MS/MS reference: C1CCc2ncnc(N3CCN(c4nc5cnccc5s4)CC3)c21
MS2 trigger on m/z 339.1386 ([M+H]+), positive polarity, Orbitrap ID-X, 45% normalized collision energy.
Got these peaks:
339.1387=468[C17H19N6S+] 204.0591=514[C10H10N3S+] 188.1182=945[C11H14N3+]
178.0434=401[C8H8N3S+] 162.1026=1000[C9H12N3+] 151.0324=29
135.0916=50
